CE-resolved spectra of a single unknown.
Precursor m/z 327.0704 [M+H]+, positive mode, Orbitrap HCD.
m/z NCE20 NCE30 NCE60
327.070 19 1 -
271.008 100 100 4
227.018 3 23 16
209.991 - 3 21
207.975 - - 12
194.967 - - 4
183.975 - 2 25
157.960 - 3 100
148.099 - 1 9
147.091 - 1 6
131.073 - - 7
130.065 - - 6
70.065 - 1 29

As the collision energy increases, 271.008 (C10H12BrN2O2+) gives way to 157.960 (C5H5BrN+) as the dominant ion.
Formula: C14H19BrN2O2
Name: (R)-tert-butyl 2-(5-bromopyridin-3-yl)pyrrolidine-1-carboxylate
Smiles: CC(C)(C)OC(=O)N1CCCC1c1cncc(Br)c1
